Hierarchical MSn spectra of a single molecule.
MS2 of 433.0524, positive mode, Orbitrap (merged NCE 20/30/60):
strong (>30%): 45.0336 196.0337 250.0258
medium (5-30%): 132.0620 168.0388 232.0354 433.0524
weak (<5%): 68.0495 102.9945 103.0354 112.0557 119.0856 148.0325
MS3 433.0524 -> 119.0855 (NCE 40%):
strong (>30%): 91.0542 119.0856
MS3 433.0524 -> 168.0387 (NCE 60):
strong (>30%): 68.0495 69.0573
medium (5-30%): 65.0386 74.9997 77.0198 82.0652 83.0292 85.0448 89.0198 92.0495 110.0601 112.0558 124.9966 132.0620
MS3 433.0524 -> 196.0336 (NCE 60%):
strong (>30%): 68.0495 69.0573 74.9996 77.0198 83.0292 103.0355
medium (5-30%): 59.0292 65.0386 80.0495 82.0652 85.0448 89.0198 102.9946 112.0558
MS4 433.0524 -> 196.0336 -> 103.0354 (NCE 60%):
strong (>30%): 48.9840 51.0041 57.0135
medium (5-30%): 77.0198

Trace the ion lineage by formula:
C14H15ClF5N4O2S+ -(C8H6F3N3O2S)-> C6H9ClF2N+
C14H15ClF5N4O2S+ -(C7H6F3N3OS)-> C7H9ClF2NO+ -(C2H4ClNO)-> C5H5F2+
adduct	[M+H]+
formula	C14H14ClF5N4O2S
smiles	COCc1nn2c(CN3CC(CC(F)(F)Cl)CC3=O)c(C(F)(F)F)nc2s1
name	Padsevonil
